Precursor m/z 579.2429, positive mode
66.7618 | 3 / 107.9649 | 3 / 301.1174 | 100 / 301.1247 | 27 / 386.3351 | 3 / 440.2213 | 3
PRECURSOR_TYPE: [2M+Na]+
Candidate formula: C14H18N2O4
Instrument: Bruker timsTOF Pro 2
Which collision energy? 20 eV
CCS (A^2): 223.5
